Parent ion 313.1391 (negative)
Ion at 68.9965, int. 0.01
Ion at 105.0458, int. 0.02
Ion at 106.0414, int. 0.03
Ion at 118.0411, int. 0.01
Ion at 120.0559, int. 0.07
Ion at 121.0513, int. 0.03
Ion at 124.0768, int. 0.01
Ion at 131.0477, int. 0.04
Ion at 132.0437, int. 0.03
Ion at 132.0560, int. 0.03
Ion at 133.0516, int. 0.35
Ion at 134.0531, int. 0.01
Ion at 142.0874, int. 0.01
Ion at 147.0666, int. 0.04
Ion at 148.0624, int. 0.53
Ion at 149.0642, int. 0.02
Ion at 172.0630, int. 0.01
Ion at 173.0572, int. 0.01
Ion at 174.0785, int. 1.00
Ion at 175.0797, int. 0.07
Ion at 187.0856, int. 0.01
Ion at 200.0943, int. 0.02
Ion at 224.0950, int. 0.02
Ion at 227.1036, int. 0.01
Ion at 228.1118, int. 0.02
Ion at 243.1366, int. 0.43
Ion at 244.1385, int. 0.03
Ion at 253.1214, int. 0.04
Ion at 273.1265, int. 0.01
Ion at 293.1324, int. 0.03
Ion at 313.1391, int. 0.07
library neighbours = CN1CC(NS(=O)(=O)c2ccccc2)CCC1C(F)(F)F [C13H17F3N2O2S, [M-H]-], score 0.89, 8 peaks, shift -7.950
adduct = [M-H]-
candidate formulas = C13H17F3N6 (-1.0 ppm), C14H22N2O6 (-4.5 ppm), C15H18N6O2 (-8.7 ppm); 39 CHNOPSFCl formulas within 10 ppm
formula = C13H17F3N6
fragments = 243.1366 C12H15N6-, 174.0785 C8H8N5-, 148.0624 C6H6N5-, 147.0666 C7H7N4-, 133.0516 C6H5N4-
smiles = n1nc(C)n2nc(NC3CCC(C(F)(F)F)N(C)C3)ccc12
instrument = Bruker timsTOF Pro 2
collision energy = 40 eV
ccs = 169.2
